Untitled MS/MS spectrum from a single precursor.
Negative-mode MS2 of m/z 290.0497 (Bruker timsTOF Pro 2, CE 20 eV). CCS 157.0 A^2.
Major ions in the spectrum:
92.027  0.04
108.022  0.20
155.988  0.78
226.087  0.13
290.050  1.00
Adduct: [M-H]-
Formula: C14H13NO4S
Smiles: NC(=O)c1cccc(CS(=O)(=O)c2ccc(O)cc2)c1
Name: 3-[(4-hydroxybenzenesulfonyl)methyl]benzamide
